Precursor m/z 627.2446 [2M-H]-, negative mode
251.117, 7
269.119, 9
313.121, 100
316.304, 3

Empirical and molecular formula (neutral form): C17H18N2O4. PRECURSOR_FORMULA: C34H35N4O8-. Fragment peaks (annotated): 313.121 C17H17N2O4-. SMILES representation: Cc1cc(C)c(C(=O)O)cc1NC(=O)c1oc(C2CC2)nc1C. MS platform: Bruker timsTOF Pro 2. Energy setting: stepped 20/40/60 eV. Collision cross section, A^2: 255.3.
